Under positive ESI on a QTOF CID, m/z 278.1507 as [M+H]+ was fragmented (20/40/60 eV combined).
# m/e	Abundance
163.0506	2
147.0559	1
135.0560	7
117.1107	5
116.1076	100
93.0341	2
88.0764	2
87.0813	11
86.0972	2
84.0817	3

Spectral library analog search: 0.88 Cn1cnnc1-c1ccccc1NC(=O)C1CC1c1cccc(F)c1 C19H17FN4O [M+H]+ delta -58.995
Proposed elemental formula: C14H19N3O3
Propose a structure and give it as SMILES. CCC(COC)NCc1nc(-c2cccc(O)c2)no1
Identify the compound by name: 3-(5-{[(1-methoxybutan-2-yl)amino]methyl}-1,2,4-oxadiazol-3-yl)phenol
